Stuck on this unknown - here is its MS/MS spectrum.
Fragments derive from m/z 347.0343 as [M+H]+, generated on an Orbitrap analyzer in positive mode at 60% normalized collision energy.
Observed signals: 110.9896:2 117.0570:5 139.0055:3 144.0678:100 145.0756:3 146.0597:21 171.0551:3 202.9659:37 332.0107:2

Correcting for [M+H]+, the parent compound comes out at 347.0343 - 1.0073 = 346.0270 Da.
Filtering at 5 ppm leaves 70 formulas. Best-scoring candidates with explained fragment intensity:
C12H11FN2O7S -0.2 ppm, 100%
C8H7F5N6O2S -0.3 ppm, 100%
C17H12Cl2N2O2 -1.6 ppm, 99%
Parsimony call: C17H12Cl2N2O2 (-1.6 ppm, RDBE 12) beats C12H11FN2O7S, which covers the fragments equally but needs more heteroatom kinds.
Formulas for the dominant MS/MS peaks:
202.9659 C8H5Cl2O2+, loss of C9H8N2
144.0678 C9H8N2+, loss of C8H5Cl2O2
Fragment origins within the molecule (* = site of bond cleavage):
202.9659 *C(=O)c1cc(Cl)c(OC)c(Cl)c1
144.0678 *Nc1cccc2ncccc12
The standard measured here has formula C17H12Cl2N2O2 and structure COc1c(Cl)cc(C(=O)Nc2cccc3ncccc23)cc1Cl.
